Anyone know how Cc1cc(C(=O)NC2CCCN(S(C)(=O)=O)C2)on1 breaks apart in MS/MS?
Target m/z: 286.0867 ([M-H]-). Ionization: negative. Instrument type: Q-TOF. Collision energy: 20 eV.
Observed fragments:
{"peak_list": [[63.962, 3, "O2S-"], [78.986, 48, "CH3O2S-"], [139.085, 3], [201.068, 42], [201.075, 9], [201.078, 8], [203.049, 100, "C7H11N2O3S-"], [286.086, 42, "C11H16N3O4S-"]]}
